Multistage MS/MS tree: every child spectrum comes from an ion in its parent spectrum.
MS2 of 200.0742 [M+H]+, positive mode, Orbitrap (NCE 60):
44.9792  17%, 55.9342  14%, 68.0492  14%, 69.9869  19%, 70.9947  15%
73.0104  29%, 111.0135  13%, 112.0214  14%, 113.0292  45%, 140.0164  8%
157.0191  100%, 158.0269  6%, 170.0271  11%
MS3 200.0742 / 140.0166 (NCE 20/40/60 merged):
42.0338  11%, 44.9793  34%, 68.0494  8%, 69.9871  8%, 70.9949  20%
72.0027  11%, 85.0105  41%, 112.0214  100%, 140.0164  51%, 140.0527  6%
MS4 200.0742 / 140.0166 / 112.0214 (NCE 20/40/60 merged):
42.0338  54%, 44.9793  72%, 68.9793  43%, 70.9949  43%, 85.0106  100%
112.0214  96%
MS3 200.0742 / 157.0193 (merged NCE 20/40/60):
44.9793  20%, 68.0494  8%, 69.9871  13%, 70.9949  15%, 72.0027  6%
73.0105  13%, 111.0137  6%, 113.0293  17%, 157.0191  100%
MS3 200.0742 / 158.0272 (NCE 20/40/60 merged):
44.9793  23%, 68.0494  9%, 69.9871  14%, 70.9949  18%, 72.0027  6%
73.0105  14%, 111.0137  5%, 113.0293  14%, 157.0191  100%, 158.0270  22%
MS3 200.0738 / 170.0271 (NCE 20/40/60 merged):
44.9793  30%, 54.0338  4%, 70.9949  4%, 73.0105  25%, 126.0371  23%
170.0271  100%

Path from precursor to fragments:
C9H14NO2S+, minus C3H8O gives C6H6NOS+, minus CO gives C5H6NS+
C9H14NO2S+, minus C3H7 gives C6H7NO2S+
C9H14NO2S+, minus C3H6 gives C6H8NO2S+
C9H14NO2S+, minus C2H6 gives C7H8NO2S+
1. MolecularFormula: C9H13NO2S
2. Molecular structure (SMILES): CC(C)Cc1nc(C)c(C(=O)O)s1
